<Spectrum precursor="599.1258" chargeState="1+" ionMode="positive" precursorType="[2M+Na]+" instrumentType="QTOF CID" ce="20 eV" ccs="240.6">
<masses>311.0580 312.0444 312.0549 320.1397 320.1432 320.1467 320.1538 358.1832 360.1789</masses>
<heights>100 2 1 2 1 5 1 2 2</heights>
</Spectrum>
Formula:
C13H12N4O2S
